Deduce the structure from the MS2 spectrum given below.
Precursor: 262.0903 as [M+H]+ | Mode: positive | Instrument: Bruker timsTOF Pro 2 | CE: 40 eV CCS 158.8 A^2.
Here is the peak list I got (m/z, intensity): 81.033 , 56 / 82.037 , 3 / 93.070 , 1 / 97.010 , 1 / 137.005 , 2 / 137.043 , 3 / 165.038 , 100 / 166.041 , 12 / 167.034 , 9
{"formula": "C14H15NO2S", "smiles": "c1ccoc1CNC(=O)c1cc2c(s1)CCCC2"}
